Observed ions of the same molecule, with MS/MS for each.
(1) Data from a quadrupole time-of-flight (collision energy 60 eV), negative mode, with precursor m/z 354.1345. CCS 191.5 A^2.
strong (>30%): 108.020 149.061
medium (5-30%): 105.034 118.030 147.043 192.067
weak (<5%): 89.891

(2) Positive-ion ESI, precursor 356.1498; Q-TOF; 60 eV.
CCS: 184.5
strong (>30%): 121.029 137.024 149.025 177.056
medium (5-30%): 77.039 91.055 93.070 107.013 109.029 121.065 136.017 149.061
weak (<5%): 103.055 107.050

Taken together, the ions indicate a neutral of 355.1418 from 354.1345 as [M-H]-; 355.1425 from 356.1498 as [M+H]+.
1. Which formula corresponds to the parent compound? C20H21NO5
2. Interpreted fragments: from the [M-H]- precursor, 192.067 C10H10NO3-, 149.061 C9H9O2-, 118.030 C7H4NO-, 108.020 C6H4O2-, 105.034 C7H5O-
3. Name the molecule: 3-[(3,4-dihydro-2H-1,5-benzodioxepin-7-yl)formamido]-2-methyl-2-phenylpropanoic acid
4. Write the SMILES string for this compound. CC(CNC(=O)c1ccc2c(c1)OCCCO2)(C(=O)O)c1ccccc1
